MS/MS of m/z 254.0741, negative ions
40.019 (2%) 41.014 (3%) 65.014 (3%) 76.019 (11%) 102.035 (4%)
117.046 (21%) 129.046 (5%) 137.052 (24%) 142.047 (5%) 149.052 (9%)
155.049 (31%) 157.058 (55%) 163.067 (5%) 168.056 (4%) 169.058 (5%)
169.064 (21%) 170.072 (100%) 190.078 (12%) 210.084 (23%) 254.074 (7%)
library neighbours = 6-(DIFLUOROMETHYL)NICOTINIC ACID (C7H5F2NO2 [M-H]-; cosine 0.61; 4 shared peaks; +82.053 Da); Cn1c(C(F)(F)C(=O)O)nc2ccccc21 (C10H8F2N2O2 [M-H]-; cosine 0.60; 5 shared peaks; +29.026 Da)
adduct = [M-H]-
neutral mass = 255.0819
candidate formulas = C16H14ClN (-0.4 ppm), C11H11F2N3O2 (-2.2 ppm), C12H15FNO2P (-4.2 ppm), C6H14FN5O3S (+4.9 ppm), C13H15ClFNO (-4.9 ppm); 10 CHNOPSFCl formulas within 5 ppm
formula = C11H11F2N3O2
precursor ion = C11H10F2N3O2-
fragments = 210.084 C10H10F2N3-, 190.078 C10H9FN3-, 170.072 C10H8N3-, 169.064 C10H7N3-, 168.056 C10H6N3-, 163.067 C9H8FN2-, 155.049 C9H5N3-, 129.046 C8H5N2-
smiles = Cc1cc(C(F)F)c2c(C)nn(CC(=O)O)c2n1
instrument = Orbitrap ID-X, MSn scans merged into one pseudo-MS2
collision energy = stepped or merged NCE 15/20/40/60
